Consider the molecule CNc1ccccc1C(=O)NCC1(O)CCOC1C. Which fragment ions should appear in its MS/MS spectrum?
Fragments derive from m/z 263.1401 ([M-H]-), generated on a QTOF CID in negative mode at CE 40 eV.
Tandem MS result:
85.030: 0.05 C4H5O2-,
102.035: 0.09 C7H4N-,
106.066: 0.12 C7H8N-,
131.061: 1.00 C8H7N2-,
149.071: 0.15 C8H9N2O-,
159.057: 0.03 C9H7N2O-,
163.087: 0.07 C9H11N2O-
